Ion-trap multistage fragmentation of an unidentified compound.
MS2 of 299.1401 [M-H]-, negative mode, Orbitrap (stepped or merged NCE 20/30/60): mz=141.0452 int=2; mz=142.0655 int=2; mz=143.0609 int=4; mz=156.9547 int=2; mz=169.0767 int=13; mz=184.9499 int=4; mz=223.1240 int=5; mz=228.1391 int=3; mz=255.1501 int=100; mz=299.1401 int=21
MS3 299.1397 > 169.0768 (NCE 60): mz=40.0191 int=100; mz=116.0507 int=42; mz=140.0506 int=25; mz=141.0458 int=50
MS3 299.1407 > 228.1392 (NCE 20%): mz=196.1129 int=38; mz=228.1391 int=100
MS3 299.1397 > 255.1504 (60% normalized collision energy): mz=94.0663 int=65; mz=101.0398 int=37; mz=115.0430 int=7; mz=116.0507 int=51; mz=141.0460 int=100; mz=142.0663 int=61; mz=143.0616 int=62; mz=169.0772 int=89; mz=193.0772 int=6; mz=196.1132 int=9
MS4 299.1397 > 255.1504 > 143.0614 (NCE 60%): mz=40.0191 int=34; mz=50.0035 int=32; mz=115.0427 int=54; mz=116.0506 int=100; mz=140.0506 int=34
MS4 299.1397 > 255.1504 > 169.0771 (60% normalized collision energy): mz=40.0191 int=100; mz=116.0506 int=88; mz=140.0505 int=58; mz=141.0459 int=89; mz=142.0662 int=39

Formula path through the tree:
C17H19N2O3- -(C6H10O3)-> C11H9N2-
C17H19N2O3- -(CO2)-> C16H19N2O- -(C7H12O)-> C9H7N2-
C17H19N2O3- -(CO2)-> C16H19N2O- -(C5H10O)-> C11H9N2-
formula	C17H20N2O3
smiles	COC1CCC(C(=O)O)(n2cc(-c3ccccc3)cn2)CC1
